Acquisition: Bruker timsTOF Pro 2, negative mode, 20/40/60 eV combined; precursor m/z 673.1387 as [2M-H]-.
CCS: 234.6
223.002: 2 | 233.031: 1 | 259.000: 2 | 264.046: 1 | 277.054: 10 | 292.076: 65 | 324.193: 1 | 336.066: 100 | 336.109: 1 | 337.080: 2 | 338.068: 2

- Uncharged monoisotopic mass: 337.0732
- Formula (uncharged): C14H15N3O5S
- Which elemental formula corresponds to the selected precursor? C28H29N6O10S2-
- Major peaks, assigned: 336.066 C14H14N3O5S-; 292.076 C13H14N3O3S-
- Compound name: 4-(3,4-dihydro-2H-1-benzopyran-8-sulfonamido)-1-methyl-1H-pyrazole-5-carboxylic acid
- SMILES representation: Cn1ncc(NS(=O)(=O)c2cccc3c2OCCC3)c1C(=O)O
